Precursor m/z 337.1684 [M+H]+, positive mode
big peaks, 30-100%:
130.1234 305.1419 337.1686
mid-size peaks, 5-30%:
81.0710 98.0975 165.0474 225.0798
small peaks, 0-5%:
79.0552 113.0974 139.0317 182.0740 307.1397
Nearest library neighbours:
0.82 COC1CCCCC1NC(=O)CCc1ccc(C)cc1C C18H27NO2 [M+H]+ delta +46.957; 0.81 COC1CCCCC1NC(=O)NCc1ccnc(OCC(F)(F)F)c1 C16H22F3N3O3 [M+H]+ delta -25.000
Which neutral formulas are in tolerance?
C18H25ClN2O2 (+2.0 ppm), C16H30ClO3P (-2.9 ppm), C13H26Cl2N6 (+4.5 ppm); 44 CHNOPSFCl formulas within 10 ppm
Top-ranked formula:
C18H25ClN2O2
Formula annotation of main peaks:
305.1419 C17H22ClN2O+, 225.0798 C11H14ClN2O+, 165.0474 C10H10Cl+, 130.1234 C7H16NO+, 98.0975 C6H12N+
Best-matching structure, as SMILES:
COC1CCC(NC(=O)NC2CC(c3ccc(Cl)cc3)C2)CC1
Instrument:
Bruker timsTOF Pro 2
Energy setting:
20 eV
Collision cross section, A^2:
191.2
